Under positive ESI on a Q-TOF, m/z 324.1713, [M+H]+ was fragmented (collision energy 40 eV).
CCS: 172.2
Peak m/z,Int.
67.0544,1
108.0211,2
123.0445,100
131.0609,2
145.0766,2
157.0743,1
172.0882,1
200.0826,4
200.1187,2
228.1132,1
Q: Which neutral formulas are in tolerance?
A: C19H21N3O2 (+2.0 ppm), C18H26ClNO2 (-3.7 ppm), C14H19F2N7 (-9.2 ppm); 28 CHNOPSFCl formulas within 10 ppm
Q: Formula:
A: C19H21N3O2
Q: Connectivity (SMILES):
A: CCc1ccc(C(=O)N2CCCN(c3ccccc3C#N)CC2)o1
